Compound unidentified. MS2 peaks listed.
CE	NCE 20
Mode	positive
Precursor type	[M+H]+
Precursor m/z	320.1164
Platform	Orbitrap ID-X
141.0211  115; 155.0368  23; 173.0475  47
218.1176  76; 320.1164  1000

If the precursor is [M+H]+, then M = 320.1164 - 1.0073 = 319.1091 Da.
Taking C16H18ClN3O2 from the 25 candidates at 5 ppm (+1.2 ppm error, RDBE 9).
The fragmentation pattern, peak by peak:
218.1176 C13H16NO2+, loss of C3H3ClN2
141.0211 C6H6ClN2+, loss of C10H13NO2
Annotated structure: 1-{3-[(4-chloro-1H-pyrazol-1-yl)methyl]azetidin-1-yl}-2-(3-methylphenoxy)ethan-1-one (C16H18ClN3O2), Cc1cccc(OCC(=O)N2CC(Cn3cc(Cl)cn3)C2)c1
